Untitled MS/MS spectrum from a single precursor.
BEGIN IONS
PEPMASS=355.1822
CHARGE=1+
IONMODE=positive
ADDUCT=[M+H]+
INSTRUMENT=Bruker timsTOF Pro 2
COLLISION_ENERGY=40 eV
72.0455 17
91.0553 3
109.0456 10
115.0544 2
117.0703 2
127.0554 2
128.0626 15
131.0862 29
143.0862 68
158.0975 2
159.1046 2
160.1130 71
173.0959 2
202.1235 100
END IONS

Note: [M+H]+ assumed; M = 355.1822 - 1.0073 = 354.1749 Da.
Accurate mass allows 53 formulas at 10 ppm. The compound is C21H23FN2O2 (+1.6 ppm, 11 rings plus double bonds).
Fragment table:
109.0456 C7H6F+, loss of C14H18N2O2; fluorobenzyl
72.0455 C3H6NO+, loss of C18H18FNO
Each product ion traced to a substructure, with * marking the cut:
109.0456 *Cc1ccccc1F
Conclusion: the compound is N1(C(C)=O)CCC(C(=O)NCc2ccccc2F)(c2ccccc2)CC1, formula C21H23FN2O2.
